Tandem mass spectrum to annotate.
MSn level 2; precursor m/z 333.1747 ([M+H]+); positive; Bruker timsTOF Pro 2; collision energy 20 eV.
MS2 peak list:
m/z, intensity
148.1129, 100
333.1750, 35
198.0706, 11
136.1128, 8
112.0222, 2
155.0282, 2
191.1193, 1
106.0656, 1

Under [M+H]+, neutral M equals 333.1747 - 1.0073 = 332.1674 Da.
37 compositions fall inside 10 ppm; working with C17H24N4OS (+1.0 ppm; RDBE 8).
Fragment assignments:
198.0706 C8H12N3OS+, loss of C9H13N
148.1129 C10H14N+, loss of C7H11N3OS
136.1128 C9H14N+, loss of C8H11N3OS
Explained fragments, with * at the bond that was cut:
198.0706 *CNC(=O)N(C)Cc1scnc1C
148.1129 *Cc1ccc(NCCC)cc1
136.1128 *c1ccc(NCCC)cc1
Compound: CCCNc1ccc(CNC(=O)N(C)Cc2scnc2C)cc1; Formula: C17H24N4OS
